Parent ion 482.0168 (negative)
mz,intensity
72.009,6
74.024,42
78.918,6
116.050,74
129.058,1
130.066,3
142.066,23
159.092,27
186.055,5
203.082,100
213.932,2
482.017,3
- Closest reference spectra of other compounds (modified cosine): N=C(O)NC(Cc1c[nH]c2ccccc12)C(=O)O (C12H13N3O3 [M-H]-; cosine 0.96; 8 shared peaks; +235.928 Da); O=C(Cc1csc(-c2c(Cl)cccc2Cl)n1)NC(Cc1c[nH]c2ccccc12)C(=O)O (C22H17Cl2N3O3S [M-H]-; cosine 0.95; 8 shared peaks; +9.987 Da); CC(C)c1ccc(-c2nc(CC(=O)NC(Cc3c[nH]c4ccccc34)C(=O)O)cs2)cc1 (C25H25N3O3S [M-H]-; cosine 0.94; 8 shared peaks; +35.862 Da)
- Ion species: [M-H]-
- Neutral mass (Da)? 483.0252
- Deduce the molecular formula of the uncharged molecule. C22H18BrN3O3S
- Structural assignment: O=C(Cc1csc(-c2cccc(Br)c2)n1)NC(Cc1c[nH]c2ccccc12)C(=O)O
- Instrument: Orbitrap ID-X, MSn scans merged into one pseudo-MS2
- Collision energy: stepped or merged NCE 20/30/40/60
